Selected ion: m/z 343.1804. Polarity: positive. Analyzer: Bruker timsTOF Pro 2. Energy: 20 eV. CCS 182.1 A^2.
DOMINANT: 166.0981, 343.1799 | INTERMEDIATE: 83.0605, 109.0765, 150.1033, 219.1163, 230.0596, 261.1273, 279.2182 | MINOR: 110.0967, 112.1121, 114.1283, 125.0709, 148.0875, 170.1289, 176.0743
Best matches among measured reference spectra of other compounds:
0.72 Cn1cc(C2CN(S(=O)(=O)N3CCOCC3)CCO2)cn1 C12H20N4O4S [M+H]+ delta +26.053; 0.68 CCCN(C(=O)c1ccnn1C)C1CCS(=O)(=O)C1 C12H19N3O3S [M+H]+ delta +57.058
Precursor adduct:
[M+H]+
Candidate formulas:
C15H24ClFN6 (-1.1 ppm), C15H26N4O3S (+1.6 ppm), C11H25F2N6O2P (-3.9 ppm), C9H27N8O2PS (+4.7 ppm), C15H26F4N2S (-6.3 ppm); 45 CHNOPSFCl formulas within 10 ppm
What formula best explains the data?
C15H26N4O3S
Please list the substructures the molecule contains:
sulfonamide; piperidine; morpholine; pyrazole
Write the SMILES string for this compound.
CC1CC(C)CN(S(=O)(=O)N2CCOC(c3cnn(C)c3)C2)C1
